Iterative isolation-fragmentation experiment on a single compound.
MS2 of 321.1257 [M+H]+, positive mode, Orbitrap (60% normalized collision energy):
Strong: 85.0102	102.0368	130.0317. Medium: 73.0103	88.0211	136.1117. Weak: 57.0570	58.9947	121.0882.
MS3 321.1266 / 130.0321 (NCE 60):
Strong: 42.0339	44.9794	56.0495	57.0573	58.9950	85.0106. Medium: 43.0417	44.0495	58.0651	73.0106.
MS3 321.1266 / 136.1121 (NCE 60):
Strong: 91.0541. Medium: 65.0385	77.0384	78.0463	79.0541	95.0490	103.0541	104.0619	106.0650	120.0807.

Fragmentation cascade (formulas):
C16H21N2O3S+, minus C11H13NO2 gives C5H8NOS+
C16H21N2O3S+, minus C7H7NO3S gives C9H14N+
What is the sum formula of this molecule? C16H20N2O3S
Which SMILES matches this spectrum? Cc1cc(C)c(NC(=O)CN2C(=O)CSC(C)C2=O)c(C)c1
